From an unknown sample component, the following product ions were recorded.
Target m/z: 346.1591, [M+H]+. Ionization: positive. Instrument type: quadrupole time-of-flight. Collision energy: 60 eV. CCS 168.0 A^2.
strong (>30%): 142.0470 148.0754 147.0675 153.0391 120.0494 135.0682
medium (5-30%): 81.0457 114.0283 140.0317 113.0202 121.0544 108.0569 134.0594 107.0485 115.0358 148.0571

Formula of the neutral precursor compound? C16H17F2N7
Suggested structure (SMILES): Cn1nnc2c(N3CCCN(c4ccc(F)c(F)c4)CC3)ncnc21
